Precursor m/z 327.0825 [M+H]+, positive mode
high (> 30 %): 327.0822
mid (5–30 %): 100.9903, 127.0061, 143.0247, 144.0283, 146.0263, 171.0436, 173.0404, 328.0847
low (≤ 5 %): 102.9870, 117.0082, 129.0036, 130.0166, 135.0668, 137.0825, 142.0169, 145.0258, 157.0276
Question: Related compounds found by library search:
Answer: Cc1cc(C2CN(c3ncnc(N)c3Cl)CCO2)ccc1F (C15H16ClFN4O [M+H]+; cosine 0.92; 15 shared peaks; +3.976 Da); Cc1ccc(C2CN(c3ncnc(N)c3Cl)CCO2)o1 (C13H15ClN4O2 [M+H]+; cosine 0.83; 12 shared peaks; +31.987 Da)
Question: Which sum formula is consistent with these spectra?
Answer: C14H13ClF2N4O
Question: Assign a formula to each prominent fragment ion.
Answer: 171.0436 C6H8ClN4+, 142.0169 C5H5ClN3+, 135.0668 C6H7N4+, 130.0166 C4H5ClN3+
Question: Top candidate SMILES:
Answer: Nc1ncnc(N2CCOC(c3ccc(F)c(F)c3)C2)c1Cl
Question: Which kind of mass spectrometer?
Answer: Bruker timsTOF Pro 2
Question: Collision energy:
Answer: 20/40/60 eV combined
Question: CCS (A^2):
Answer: 174.3
